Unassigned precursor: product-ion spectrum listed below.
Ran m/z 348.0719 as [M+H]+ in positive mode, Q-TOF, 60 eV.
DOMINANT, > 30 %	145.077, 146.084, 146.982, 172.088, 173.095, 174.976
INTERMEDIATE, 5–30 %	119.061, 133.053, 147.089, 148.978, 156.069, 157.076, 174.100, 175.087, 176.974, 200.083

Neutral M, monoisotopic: 347.0637. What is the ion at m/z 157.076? C10H9N2+. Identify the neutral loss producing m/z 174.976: C10H11N3. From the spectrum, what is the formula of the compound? C17H12ClF2N3O. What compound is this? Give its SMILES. Cn1ccnc1-c1cccc(NC(=O)c2cc(F)c(Cl)cc2F)c1.
